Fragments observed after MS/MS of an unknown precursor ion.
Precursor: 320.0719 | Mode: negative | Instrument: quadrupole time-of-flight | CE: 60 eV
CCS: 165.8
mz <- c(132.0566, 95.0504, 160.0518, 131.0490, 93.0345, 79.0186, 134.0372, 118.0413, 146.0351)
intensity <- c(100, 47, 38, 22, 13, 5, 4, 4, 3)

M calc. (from [M-H]-): 320.0719 + 1.0073 = 321.0792 Da
Taking C14H15N3O4S from the 72 candidates at 10 ppm (+2.6 ppm error, RDBE 9).
Main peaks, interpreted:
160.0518 C8H6N3O-, loss of C6H8O3S
132.0566 C7H6N3-, loss of C7H8O4S
95.0504 C6H7O-, loss of C8H7N3O3S
93.0345 C6H5O-, loss of C8H9N3O3S
79.0186 C5H3O-, loss of C9H11N3O3S
Substructure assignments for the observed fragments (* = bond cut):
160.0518 *N1c2ncccc2NC(=O)C1C
95.0504 *c1cc(C)oc1C
93.0345 *c1cc(C)oc1C
Our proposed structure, Cc1cc(S(=O)(=O)N2c3ncccc3NC(=O)C2C)c(C)o1, matches the formula C14H15N3O4S.
Remember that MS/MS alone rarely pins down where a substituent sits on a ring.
